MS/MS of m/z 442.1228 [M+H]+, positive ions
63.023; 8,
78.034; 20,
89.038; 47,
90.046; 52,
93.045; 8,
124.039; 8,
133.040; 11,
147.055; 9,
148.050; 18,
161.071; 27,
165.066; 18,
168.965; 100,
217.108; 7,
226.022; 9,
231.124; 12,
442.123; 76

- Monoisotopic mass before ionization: 441.1164
- Molecular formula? C21H24BrN5O
- What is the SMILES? CCc1noc(-c2cccnc2N2CCCN(Cc3ccc(Br)cc3)CC2)n1
- Identified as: 1-[(4-BROMOPHENYL)METHYL]-4-[3-(3-ETHYL-1,2,4-OXADIAZOL-5-YL)PYRIDIN-2-YL]-1,4-DIAZEPANE
- Instrument: Orbitrap ID-X, MSn scans merged into one pseudo-MS2
- Collision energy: NCE 20/40/45/60 merged
